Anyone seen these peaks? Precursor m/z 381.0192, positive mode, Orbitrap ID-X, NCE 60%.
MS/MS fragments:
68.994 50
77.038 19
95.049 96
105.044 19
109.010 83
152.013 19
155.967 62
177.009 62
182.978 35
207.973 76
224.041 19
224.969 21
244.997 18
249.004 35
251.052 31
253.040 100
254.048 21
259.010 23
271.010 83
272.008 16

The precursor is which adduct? [M+H]+
Empirical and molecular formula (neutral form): C16H8ClF3N4S
What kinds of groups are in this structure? benzene ring, trifluoromethyl, aryl chloride
What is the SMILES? FC(F)(F)c1nnc2c(Sc3ccccc3)nc3ccc(Cl)cc3n12
